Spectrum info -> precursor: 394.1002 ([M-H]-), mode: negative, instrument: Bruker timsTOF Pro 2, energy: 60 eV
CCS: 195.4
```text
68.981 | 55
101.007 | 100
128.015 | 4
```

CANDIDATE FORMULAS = C18H22ClN3O3S (+1.1 ppm), C14H20F2N3O6P (+4.3 ppm), C12H20F2N7O2PS (-7.6 ppm); 165 CHNOPSFCl formulas within 10 ppm
FORMULA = C18H22ClN3O3S
GROUPS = amide, methoxy, tertiary amine, benzene ring, morpholine, thiazole, aryl chloride
SMILES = COCc1ncsc1C(=O)NCC(c1ccc(Cl)cc1)N1CCOCC1
